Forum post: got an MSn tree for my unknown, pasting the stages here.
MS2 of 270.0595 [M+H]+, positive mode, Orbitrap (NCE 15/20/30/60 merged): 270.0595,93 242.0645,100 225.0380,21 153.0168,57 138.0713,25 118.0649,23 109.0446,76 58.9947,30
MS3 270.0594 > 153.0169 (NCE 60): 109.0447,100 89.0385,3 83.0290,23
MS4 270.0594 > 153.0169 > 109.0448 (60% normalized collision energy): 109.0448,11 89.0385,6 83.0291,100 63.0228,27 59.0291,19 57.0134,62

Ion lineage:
C12H13FNO3S+ -(C4H7NO3)-> C8H6FS+ -(CS)-> C7H6F+
Q: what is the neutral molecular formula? C12H12FNO3S. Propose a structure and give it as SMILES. O=C(O)C1CSC(Cc2ccccc2F)C(=O)N1.
